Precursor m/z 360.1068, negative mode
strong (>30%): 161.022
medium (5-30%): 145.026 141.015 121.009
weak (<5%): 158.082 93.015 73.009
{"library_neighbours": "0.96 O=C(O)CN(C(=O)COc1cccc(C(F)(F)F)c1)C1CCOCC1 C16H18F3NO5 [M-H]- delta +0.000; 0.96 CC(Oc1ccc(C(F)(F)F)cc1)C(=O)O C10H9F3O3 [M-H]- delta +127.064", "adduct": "[M-H]-", "neutral_mass": "361.1137", "formula": "C16H18F3NO5", "groups": "carboxylic acid, amide, benzene ring, trifluoromethyl", "name": "2-[N-(oxan-4-yl)-2-[4-(trifluoromethyl)phenoxy]acetamido]acetic acid", "smiles": "FC(F)(F)c1ccc(OCC(=O)N(CC(=O)O)C2CCOCC2)cc1", "instrument": "Bruker timsTOF Pro 2", "collision_energy": "60 eV", "ccs": "182.5"}
